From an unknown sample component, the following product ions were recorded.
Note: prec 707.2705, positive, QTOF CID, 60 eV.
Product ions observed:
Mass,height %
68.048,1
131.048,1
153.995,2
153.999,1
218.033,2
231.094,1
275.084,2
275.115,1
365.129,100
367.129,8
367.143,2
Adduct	[2M+Na]+
Formula	C19H22N2O2S
Smiles	c1cccc(CCN(C(=O)c2ccc(C(N)=O)s2)C2CCCC2)c1
